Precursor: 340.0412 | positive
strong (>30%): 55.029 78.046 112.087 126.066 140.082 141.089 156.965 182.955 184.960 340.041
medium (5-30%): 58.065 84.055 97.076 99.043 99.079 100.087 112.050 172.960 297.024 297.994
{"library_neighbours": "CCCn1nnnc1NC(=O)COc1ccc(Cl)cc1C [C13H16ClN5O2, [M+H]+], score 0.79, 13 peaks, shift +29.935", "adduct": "[M+H]+", "formula": "C12H14BrN5O2", "fragments": "184.960 C7H6BrO+, 156.965 C6H6Br+, 78.046 C6H6+", "rdbe": "8", "smiles": "CCCn1nnnc1NC(=O)COc1ccc(Br)cc1", "instrument": "Orbitrap ID-X", "collision_energy": "merged NCE 20/30/60"}
